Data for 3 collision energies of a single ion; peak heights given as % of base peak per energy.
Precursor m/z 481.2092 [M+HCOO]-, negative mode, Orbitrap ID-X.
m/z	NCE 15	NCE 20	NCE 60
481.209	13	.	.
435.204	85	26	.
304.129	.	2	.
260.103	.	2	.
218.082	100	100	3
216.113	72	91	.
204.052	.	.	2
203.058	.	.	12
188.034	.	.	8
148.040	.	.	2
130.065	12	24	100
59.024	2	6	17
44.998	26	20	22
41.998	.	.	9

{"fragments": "435.204 C24H27N4O4-; 218.082 C12H12NO3-; 216.113 C12H14N3O-; 59.024 CH3N2O-", "formula": "C24H28N4O4", "smiles": "COc1ccc(N2CC(NC(=O)NCCn3c(C)cc4ccccc43)CC2=O)cc1OC"}
